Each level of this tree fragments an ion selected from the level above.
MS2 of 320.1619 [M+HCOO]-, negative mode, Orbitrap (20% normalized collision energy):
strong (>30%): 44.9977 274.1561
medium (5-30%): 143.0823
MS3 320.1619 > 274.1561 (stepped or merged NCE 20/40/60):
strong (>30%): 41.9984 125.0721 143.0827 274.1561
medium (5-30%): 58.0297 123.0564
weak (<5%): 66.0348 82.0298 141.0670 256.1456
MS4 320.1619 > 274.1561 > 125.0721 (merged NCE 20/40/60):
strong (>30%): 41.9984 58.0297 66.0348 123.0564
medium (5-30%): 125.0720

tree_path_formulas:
C16H22N3O4- -(CH2O2)-> C15H20N3O2- -(C9H11NO)-> C6H9N2O-
Formula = C15H21N3O2
Smiles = O=C(CC1CNCC1O)NCc1cncc2c1CCC2
